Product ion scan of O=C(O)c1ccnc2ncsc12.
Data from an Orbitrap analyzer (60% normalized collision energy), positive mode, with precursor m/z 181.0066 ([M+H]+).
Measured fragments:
Tall, 30-100%: 82.995 / 110.006 / 137.017 [C6H5N2S+]. Medium, 5-30%: 64.018 / 68.979 / 70.995 / 78.034 / 79.041 / 98.006 / 103.029 / 107.990 / 111.001 / 135.001 [C6H3N2S+] / 136.009 [C6H4N2S+] / 153.011 [C6H5N2OS+] / 181.007 [C7H5N2O2S+]. Short, 0-5%: 52.018.
